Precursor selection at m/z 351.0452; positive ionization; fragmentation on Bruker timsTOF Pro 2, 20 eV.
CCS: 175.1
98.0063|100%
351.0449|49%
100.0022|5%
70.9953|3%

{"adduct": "[M+H]+", "formula": "C13H13F3N2O2S2", "fragments": "98.0063 C4H4NS+", "groups": "sulfonamide, benzene ring, thiazole, trifluoromethyl", "smiles": "Cc1ccc(S(=O)(=O)N(C)Cc2cscn2)cc1C(F)(F)F"}
